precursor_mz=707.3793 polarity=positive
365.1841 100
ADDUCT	[2M+Na]+
NEUTRAL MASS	342.1943
FORMULA	C20H26N2O3
PRECURSOR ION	C40H52N4NaO6+
FRAGMENTS	365.1841 C20H26N2NaO3+
INSTRUMENT	Bruker timsTOF Pro 2
COLLISION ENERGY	60 eV
CCS	261.3
